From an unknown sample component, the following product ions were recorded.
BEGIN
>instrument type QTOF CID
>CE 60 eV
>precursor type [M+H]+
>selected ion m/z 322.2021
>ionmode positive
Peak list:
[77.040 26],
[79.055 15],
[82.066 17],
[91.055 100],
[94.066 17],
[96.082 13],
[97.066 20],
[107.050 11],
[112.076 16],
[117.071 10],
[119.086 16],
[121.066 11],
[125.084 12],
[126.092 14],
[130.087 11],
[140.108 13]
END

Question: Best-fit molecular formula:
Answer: C18H27NO4
Question: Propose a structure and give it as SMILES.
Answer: c1cccc(C)c1OCC(O)CN1CCOC2(CCOCC2)C1
